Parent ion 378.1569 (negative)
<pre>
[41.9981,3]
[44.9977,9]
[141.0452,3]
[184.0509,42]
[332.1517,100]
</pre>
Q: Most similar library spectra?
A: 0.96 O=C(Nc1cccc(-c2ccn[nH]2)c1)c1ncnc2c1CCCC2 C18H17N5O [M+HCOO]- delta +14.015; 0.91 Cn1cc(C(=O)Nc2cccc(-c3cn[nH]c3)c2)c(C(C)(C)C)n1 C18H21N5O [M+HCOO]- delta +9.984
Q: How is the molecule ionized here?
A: [M+HCOO]-
Q: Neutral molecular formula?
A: C19H19N5O
Q: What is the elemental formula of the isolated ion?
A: C20H20N5O3-
Q: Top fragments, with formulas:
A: 332.1517 C19H18N5O-; 184.0509 C10H6N3O-; 141.0452 C9H5N2-
Q: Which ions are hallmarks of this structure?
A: 41.9981 = cyanate
Q: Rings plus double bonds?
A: 13
Q: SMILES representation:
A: O=C(Nc1cccc(-c2ccn[nH]2)c1)c1ccc(N2CCCC2)nc1
Q: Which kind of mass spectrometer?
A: Orbitrap ID-X
Q: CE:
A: NCE 15/20/60 merged
